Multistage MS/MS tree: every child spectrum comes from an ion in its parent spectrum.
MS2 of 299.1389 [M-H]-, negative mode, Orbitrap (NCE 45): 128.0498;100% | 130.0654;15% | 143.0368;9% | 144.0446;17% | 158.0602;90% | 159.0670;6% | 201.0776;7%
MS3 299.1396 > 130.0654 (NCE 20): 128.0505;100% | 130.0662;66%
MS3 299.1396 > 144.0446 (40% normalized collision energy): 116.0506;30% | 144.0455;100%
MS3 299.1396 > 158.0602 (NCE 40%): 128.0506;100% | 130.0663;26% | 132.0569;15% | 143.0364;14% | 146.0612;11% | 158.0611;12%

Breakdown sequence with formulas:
C17H19N2O3- -(C8H11NO3)-> C9H8N-
C17H19N2O3- -(C8H13NO2)-> C9H6NO-
C17H19N2O3- -(C7H11NO2)-> C10H8NO-
Formula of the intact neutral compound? C17H20N2O3. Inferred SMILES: COc1ccc2nccc(C(=O)NCC3CCOCC3)c2c1.
